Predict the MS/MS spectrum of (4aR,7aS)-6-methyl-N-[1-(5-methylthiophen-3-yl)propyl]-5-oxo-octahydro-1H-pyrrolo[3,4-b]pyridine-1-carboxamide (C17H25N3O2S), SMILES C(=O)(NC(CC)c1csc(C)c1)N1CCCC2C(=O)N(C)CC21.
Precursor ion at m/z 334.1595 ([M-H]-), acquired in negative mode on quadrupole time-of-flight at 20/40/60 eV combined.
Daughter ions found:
DOMINANT	153.103 / 180.050 / 334.161
INTERMEDIATE	137.043 / 146.061 / 151.087
MINOR	110.059 / 152.999
CCS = 185.7
